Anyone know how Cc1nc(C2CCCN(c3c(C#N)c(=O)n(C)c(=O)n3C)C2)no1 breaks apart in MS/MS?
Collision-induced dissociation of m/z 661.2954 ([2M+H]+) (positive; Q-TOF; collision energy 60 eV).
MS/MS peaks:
peakList = {133.041: 5.7, 166.096: 8.0, 175.099: 12.0, 215.093: 22.7, 221.106: 18.9, 261.110: 10.5, 289.140: 23.8, 331.152: 100.0}
CCS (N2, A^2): 235.8
